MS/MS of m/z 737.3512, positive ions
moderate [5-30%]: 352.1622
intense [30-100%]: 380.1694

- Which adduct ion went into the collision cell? [2M+Na]+
- What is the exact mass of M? 357.1801
- Provide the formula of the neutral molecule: C18H23N5O3
- What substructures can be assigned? ester, amide, benzene ring, piperidine
- Deduced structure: CCOC(=O)C1CCCN(C(=O)C(Cc2ccccc2)n2cnnn2)C1
- Instrument: Bruker timsTOF Pro 2
- CE: 20/40/60 eV combined
- Collision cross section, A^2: 266.4
